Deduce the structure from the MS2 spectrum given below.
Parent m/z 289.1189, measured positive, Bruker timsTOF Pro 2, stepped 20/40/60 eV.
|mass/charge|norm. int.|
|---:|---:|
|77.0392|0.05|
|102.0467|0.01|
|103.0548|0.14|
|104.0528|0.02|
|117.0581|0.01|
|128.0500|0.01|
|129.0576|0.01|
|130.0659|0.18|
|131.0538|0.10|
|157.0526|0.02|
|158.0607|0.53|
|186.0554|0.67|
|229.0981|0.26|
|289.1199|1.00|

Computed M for [M+H]+: 289.1189 - 1.0073 = 288.1116
38 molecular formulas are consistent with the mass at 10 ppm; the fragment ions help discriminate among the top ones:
C15H16N2O4 +2.1 ppm, 94%
C9H17N6O3P +5.7 ppm, 94%
C13H13FN6O -6.5 ppm, 94%
C8H13FN8O3 +7.5 ppm, 94%
Tied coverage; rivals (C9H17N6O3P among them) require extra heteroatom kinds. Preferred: C15H16N2O4, +2.1 ppm, RDBE 9.
Fragment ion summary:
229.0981 C13H13N2O2+, loss of C2H4O2
186.0554 C11H8NO2+, loss of C4H9NO2
158.0607 C10H8NO+, loss of C5H9NO3
130.0659 C9H8N+, loss of C6H9NO4
77.0392 C6H5+, loss of C9H12N2O4
Final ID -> COC(=O)C(C)NC(=O)c1ccc(-c2ccco2)nc1C | C15H16N2O4
